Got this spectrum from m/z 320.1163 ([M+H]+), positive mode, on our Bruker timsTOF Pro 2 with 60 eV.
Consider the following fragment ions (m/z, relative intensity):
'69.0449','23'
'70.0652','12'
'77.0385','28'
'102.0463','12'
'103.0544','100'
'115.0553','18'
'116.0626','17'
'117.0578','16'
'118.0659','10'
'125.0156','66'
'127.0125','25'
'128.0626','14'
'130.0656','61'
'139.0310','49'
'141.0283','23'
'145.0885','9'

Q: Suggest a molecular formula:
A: C16H18ClN3O2
Q: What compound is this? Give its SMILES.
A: c1(C2CN(C(=O)C(C)n3ccnc3)CCO2)ccc(Cl)cc1
